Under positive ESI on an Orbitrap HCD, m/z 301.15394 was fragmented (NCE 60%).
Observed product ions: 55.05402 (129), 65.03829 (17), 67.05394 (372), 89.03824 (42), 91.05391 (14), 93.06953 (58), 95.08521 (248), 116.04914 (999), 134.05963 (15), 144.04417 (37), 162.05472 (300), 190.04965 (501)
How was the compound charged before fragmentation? [M+H]+. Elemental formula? C17H20N2O3. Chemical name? 2-phenyl-N-[(1r,4r)-4-(hydroxymethyl)cyclohexyl]-1,3-oxazole-4-carboxamide. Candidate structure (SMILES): O=C(NC1CCC(CO)CC1)c1coc(-c2ccccc2)n1.
